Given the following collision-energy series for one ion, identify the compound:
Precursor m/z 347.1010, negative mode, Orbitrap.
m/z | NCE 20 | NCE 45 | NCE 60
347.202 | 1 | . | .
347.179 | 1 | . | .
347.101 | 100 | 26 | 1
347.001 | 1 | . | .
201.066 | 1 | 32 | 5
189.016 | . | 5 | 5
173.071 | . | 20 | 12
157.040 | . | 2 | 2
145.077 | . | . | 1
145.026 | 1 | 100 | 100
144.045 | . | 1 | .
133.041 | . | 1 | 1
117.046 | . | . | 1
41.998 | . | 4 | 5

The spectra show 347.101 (C18H14F3N2O2-) as the strongest signal at low energy, with 145.026 (C7H4F3-) taking its place at high energy.
adduct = [M-H]-
fragments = 201.066 C11H9N2O2-, 173.071 C10H9N2O-, 145.026 C7H4F3-
formula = C18H15F3N2O2
smiles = O=C(Nc1cccc(N2CCCC2=O)c1)c1ccc(C(F)(F)F)cc1
name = N-[3-(2-oxopyrrolidin-1-yl)phenyl]-4-(trifluoromethyl)benzamide
